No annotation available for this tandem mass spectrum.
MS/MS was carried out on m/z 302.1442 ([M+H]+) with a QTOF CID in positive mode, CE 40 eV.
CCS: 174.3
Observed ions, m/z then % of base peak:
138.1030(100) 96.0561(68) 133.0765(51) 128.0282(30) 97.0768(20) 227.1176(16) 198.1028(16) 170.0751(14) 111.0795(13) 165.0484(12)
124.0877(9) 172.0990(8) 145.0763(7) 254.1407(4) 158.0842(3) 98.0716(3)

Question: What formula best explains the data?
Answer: C15H19N5S
Question: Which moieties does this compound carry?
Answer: thioether; benzene ring; imidazole
Question: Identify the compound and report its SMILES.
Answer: CCCn1c(C)nnc1CSc1nc2cc(C)ccc2[nH]1
